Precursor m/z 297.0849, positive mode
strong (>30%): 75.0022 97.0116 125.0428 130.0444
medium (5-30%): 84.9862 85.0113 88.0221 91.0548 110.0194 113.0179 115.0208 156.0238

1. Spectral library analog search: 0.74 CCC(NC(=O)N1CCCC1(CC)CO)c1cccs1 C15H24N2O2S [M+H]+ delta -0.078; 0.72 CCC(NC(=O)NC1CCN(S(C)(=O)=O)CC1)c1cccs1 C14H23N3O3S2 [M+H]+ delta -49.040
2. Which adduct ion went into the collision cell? [M+H]+
3. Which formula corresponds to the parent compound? C12H16N4OS2
4. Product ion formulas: 130.0444 C4H8N3S+, 125.0428 C7H9S+, 113.0179 C4H5N2S+
5. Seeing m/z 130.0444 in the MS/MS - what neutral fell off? C8H9NOS
6. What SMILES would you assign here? CCc1nnc(NC(=O)NC(C)(C)c2cccs2)s1
7. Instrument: Bruker timsTOF Pro 2
8. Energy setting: 60 eV
9. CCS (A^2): 167.0
